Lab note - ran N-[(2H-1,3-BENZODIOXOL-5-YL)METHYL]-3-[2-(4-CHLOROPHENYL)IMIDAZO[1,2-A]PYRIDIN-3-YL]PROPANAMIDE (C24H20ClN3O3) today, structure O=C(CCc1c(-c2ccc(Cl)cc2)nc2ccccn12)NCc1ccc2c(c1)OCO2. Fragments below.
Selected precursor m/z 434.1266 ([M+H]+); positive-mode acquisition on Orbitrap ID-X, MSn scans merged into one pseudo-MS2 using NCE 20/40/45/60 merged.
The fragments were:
mz	Abund (%)	Ion
51.023	50
53.039	2
77.038	33	C6H5+
78.034	9
79.054	11	C6H7+
95.049	15	C6H7O+
96.044	9
105.033	11	C7H5O+
105.045	5
135.044	100	C8H7O2+
178.065	4	C13H8N+
205.076	46	C14H9N2+
206.084	37	C14H10N2+
241.053	71	C14H10ClN2+
242.060	6
283.063	2	C16H12ClN2O+
434.126	56	C24H21ClN3O3+
